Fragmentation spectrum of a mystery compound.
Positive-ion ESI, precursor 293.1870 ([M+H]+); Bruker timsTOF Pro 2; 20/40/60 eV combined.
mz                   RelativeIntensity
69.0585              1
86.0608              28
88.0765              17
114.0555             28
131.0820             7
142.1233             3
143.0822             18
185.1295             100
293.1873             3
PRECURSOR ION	C16H25N2O3+
FRAGMENTS	185.1295 C9H17N2O2+, 143.0822 C6H11N2O2+, 131.0820 C5H11N2O2+, 114.0555 C5H8NO2+, 88.0765 C4H10NO+, 86.0608 C4H8NO+
FORMULA	C16H24N2O3
RDBE	6
SMILES	CCC(CNC(=O)N1CCCCO1)Oc1ccccc1C
